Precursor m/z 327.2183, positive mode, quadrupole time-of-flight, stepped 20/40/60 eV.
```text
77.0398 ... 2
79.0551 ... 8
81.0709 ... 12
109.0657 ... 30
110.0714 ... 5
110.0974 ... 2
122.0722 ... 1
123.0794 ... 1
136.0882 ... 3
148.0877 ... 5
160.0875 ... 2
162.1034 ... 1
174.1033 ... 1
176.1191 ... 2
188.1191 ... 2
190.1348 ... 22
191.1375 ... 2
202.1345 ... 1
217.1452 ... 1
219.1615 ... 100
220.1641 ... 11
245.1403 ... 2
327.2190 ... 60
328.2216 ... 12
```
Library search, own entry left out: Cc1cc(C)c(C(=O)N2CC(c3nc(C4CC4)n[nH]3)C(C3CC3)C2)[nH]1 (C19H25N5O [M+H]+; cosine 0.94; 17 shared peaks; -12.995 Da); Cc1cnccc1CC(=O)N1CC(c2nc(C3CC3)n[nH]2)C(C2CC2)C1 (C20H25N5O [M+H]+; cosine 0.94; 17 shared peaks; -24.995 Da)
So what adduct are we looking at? [M+H]+
Identify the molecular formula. C19H26N4O
Fragmentation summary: 219.1615 C12H19N4+, 190.1348 C11H16N3+, 109.0657 C7H9O+, 81.0709 C6H9+, 79.0551 C6H7+
Annotated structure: O=C(C=C1CCCC1)N1CC(c2nc(C3CC3)n[nH]2)C(C2CC2)C1
